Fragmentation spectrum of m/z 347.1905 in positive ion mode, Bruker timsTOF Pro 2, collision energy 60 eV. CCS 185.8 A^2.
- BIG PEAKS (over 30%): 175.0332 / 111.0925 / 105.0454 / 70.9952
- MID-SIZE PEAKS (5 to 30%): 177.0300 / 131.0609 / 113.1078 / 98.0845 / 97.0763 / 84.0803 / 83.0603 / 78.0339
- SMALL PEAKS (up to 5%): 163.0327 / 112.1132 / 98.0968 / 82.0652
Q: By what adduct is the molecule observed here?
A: [M+H]+
Q: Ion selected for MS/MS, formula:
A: C18H27N4OS+
Q: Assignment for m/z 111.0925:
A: C6H11N2+
Q: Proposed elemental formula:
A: C18H26N4OS
Q: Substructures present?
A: alcohol; tertiary amine; pyridine; piperazine; thiazole
Q: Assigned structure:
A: CC1CN(Cc2csc(-c3ccccn3)n2)CCN1CC(C)(C)O
Q: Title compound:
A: 2-methyl-1-(2-methyl-4-{[2-(pyridin-2-yl)-1,3-thiazol-4-yl]methyl}piperazin-1-yl)propan-2-ol
